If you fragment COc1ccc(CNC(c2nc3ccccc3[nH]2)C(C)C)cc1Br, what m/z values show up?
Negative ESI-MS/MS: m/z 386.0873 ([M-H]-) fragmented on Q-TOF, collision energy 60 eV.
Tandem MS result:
MZ;INTENSITY;ion
157.0771;100;C10H9N2-
78.9184;81;Br-
130.0535;51;C8H6N2-
117.0455;44;C7H5N2-
197.9556;20;C7H5BrNO-
173.1096;9;C11H13N2-
144.0562;6;C8H6N3-
